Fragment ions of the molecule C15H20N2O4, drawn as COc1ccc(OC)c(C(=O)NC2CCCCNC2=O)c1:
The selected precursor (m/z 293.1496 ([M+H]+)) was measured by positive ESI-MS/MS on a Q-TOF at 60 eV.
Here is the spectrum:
mz,intensity
77.0392,756
79.0184,437
79.0547,39
84.0814,33
92.0260,479
94.0421,230
107.0135,878
107.0500,179
109.0655,27
122.0371,999
135.0081,102
150.0321,323
165.0558,232
Collision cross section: 167.4
